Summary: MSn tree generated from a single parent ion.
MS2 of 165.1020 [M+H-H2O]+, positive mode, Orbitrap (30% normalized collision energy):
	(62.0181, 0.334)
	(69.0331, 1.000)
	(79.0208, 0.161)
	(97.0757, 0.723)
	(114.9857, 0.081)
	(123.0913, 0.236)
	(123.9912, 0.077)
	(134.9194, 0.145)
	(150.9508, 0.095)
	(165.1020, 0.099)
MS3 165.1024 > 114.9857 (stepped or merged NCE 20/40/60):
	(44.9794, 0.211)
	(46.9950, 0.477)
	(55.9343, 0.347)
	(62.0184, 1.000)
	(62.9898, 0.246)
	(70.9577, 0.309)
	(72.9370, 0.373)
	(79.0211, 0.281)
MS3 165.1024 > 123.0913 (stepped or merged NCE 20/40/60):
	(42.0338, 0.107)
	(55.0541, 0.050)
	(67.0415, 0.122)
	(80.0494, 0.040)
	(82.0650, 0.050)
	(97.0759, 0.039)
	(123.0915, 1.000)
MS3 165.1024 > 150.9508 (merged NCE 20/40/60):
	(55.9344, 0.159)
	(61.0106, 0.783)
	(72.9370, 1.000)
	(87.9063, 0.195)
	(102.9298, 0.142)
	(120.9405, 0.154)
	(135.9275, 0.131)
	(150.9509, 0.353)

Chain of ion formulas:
C9H13N2O+ -(C2H2O)-> C7H11N2+
Formula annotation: C9H14N2O2
Elucidated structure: Cc1cc(C)n(C(C)CC(=O)O)n1
